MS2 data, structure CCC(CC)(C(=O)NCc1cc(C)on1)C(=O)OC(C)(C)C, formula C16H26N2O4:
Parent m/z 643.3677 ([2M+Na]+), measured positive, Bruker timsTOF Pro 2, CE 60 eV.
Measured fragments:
106.026 6 | 128.106 7 | 135.052 45 | 233.126 100 | 277.116 43
CCS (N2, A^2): 260.4
